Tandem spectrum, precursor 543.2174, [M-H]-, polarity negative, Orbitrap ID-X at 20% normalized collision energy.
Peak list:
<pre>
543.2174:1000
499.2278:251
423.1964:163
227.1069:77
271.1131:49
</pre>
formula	C33H33FO6
smiles	CCCc1c(OCCCOc2cc(O)c(-c3ccc(F)cc3)cc2CC)cccc1Oc1ccccc1C(=O)O
name	Etalocib
